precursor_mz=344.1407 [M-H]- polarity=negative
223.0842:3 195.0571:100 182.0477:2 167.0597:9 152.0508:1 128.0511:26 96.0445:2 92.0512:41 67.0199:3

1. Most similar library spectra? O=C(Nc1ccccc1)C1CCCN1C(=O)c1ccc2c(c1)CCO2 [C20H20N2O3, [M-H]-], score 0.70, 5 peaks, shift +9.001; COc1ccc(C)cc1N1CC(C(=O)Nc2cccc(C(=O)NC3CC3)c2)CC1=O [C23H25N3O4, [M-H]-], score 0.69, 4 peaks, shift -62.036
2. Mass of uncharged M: 345.1477
3. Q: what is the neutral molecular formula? C21H19N3O2
4. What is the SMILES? O=C(Nc1ccccc1)C1CCCN1C(=O)c1cccc2ncccc12
5. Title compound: N-phenyl-1-(quinoline-5-carbonyl)pyrrolidine-2-carboxamide
6. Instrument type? Bruker timsTOF Pro 2
7. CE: 60 eV
8. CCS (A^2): 182.0
